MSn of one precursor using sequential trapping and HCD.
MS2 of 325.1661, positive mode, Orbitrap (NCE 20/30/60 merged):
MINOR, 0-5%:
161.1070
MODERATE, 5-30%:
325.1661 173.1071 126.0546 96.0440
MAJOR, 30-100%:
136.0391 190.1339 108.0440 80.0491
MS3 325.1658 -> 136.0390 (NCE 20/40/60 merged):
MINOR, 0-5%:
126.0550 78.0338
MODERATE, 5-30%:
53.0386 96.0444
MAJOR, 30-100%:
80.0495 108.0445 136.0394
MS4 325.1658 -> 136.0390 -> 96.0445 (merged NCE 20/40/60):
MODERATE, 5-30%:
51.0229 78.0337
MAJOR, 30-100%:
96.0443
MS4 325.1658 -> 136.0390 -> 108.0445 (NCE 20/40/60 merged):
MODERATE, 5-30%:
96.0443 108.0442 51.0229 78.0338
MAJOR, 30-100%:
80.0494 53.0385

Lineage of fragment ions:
C18H21N4O2+ -(C11H15N3)-> C7H6NO2+ -(C2O)-> C5H6NO+
C18H21N4O2+ -(C11H15N3)-> C7H6NO2+ -(CO)-> C6H6NO+
Q: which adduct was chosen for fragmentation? [M+H]+. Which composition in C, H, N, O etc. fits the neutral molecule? C18H20N4O2. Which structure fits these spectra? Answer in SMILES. c1cnc2c(c1)N1CCCC1CN(C(=O)Cn1ccccc1=O)C2.
